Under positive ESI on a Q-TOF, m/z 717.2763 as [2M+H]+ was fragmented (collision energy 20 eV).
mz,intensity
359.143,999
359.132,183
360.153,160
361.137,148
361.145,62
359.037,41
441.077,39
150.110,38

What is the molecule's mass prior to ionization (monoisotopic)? 358.1351. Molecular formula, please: C19H22N2O3S. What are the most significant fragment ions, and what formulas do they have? 359.143 C19H23N2O3S+. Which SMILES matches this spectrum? CN1CCN(C(=O)c2ccc(S(C)(=O)=O)cc2)C(c2ccccc2)C1. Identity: 1-(4-methanesulfonylbenzoyl)-4-methyl-2-phenylpiperazine.
